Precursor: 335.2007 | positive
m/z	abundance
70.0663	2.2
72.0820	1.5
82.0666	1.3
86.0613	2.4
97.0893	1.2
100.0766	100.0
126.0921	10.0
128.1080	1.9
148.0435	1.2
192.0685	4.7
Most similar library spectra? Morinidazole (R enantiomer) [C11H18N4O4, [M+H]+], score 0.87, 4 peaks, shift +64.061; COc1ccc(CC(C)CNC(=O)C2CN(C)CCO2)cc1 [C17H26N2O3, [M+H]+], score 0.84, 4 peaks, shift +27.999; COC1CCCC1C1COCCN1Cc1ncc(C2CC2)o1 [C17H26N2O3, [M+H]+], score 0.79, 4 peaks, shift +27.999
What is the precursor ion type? [M+H]+
Possible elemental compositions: C15H30N2O4S (+2.4 ppm), C17H31ClO4 (+7.0 ppm), C16H31O5P (+7.5 ppm), C11H23F5N6 (+8.9 ppm); 28 CHNOPSFCl formulas within 10 ppm
Q: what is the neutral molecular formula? C15H30N2O4S
Can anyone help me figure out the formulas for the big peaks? 192.0685 C7H14NO3S+; 126.0921 C7H12NO+; 100.0766 C5H10NO+
Sum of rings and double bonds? 2
Structure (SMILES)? CC(C)(C)C1CN(S(=O)(=O)CCCN2CCOCC2)CCO1
Instrument: Bruker timsTOF Pro 2
CE: 60 eV
Collision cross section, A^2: 182.7
